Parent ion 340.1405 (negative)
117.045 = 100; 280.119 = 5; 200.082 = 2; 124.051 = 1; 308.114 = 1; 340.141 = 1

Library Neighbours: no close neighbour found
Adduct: [M-H]-
Formula: C17H19N5O3
Smiles: COC(=O)C(C)(Cn1cnc2ccccc21)NC(=O)Cn1cccn1
Instrument: Orbitrap ID-X
Collision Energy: NCE 30%
